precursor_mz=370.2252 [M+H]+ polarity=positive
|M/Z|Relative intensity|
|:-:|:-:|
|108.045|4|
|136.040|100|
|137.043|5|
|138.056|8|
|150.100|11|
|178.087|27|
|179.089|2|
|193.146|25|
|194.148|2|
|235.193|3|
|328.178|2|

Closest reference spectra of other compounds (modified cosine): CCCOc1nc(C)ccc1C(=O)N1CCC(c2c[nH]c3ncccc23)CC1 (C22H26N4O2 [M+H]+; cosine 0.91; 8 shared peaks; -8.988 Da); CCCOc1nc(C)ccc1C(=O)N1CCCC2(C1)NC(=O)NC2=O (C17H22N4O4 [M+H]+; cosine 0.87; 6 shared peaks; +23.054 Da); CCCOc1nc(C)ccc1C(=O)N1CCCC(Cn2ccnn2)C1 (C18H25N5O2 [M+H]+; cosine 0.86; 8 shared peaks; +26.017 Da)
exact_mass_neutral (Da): 369.2165
What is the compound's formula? C20H27N5O2
SMILES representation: Cc1ccc(C(=O)N2CCCN(c3ccc(C)nn3)CC2)c(OCCC)n1
Which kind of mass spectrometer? Bruker timsTOF Pro 2
Energy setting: 40 eV
Collision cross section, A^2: 185.0
